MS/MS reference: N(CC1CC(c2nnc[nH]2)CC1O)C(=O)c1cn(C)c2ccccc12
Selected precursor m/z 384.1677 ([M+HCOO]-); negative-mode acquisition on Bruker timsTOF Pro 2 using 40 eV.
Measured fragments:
| m/z | rel. int. | ion |
|---|---|---|
| 132.0570 | 20 | C7H6N3- |
| 134.0720 | 139 | C7H8N3- |
| 146.0718 | 308 | C8H8N3- |
| 162.0669 | 638 | C8H8N3O- |
| 164.0832 | 268 | C8H10N3O- |
| 173.0718 | 239 | C10H9N2O- |
| 189.0784 | 37 | C9H9N4O- |
| 320.1515 | 999 | C18H18N5O- |
| 338.1622 | 774 | C18H20N5O2- |
Collision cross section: 189.1
